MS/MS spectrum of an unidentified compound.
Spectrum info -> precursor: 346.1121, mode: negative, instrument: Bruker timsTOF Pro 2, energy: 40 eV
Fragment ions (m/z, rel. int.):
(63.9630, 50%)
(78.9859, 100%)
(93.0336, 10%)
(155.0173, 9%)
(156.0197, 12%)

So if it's [M-H]-, the molecule itself is 346.1121 + 1.0073 = 347.1194 Da.
Considering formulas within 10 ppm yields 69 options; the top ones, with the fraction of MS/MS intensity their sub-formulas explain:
C18H21NO4S +0.7 ppm, 100%
C12H22N5O3PS +3.7 ppm, 100%
C11H18FN7O3S +5.2 ppm, 100%
Result: C18H21NO4S (+0.7 ppm, RDBE 9). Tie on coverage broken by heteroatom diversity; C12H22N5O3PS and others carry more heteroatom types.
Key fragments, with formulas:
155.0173 C7H7O2S-, loss of C11H13NO2
93.0336 C6H5O-, loss of C12H15NO3S
78.9859 CH3O2S-, loss of C17H17NO2
63.9630 O2S-, loss of C18H20NO2
Product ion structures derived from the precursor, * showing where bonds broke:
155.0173 *c1ccccc1S(C)(=O)=O
93.0336 *Oc1ccc(*)cc1
78.9859 *S(C)(=O)=O
Best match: N-[1-(4-ethoxyphenyl)ethyl]-2-methanesulfonylbenzamide (C18H21NO4S), SMILES CCOc1ccc(C(C)NC(=O)c2ccccc2S(C)(=O)=O)cc1
